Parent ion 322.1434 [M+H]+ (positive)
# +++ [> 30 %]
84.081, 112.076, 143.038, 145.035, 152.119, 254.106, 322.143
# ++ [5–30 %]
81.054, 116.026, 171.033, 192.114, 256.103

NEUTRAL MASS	321.1356
CANDIDATE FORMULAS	C10H17F2N7O3 (+0.1 ppm), C15H20ClN5O (+1.5 ppm), C9H22ClF2N5O3 (-5.6 ppm), C10H22F3N3O3S (+8.5 ppm); 40 CHNOPSFCl formulas within 10 ppm
FORMULA	C15H20ClN5O
PRECURSOR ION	C15H21ClN5O+
FRAGMENTS	254.106 C12H17ClN3O+, 192.114 C10H14N3O+, 171.033 C7H8ClN2O+, 152.119 C8H14N3+, 143.038 C6H8ClN2+, 112.076 C6H10NO+, 84.081 C5H10N+
RDBE	8
GROUPS	amide, pyrrolidine, pyrazole, aryl chloride
SMILES	Cc1nn(CC(=O)N2CCCC2Cn2cccn2)c(C)c1Cl
INSTRUMENT	Bruker timsTOF Pro 2
COLLISION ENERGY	20/40/60 eV combined
CCS	167.9
